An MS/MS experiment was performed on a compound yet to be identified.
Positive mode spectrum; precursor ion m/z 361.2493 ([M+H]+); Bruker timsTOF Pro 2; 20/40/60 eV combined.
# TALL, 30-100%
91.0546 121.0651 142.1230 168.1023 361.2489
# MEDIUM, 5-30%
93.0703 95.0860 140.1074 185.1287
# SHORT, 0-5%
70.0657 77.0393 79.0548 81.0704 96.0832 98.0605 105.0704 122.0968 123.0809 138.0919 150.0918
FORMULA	C21H32N2O3
SMILES	COc1ccccc1CC(NC(=O)N1CCC(C2CCOC2)C1)C(C)C
NAME	N-[1-(2-methoxyphenyl)-3-methylbutan-2-yl]-3-(oxolan-3-yl)pyrrolidine-1-carboxamide
